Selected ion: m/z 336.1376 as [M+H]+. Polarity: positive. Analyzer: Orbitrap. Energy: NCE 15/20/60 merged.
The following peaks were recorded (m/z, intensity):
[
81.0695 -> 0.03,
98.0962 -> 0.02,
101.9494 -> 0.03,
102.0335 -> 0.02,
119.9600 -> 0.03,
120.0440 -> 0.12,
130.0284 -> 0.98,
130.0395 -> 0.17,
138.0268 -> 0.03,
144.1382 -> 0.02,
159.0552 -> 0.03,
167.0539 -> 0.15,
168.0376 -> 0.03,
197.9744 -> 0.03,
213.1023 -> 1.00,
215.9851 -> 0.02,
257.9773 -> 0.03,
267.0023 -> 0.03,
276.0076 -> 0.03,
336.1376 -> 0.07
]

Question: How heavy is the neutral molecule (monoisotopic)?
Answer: 335.1304
Question: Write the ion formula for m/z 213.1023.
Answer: C13H13N2O+
Question: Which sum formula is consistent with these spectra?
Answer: C16H21N3O3S
Question: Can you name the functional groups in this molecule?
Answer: amide, nitrile, sulfonamide, benzene ring, piperidine
Question: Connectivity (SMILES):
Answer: CCS(=O)(=O)N(C)C1CCN(C(=O)c2cccc(C#N)c2)CC1
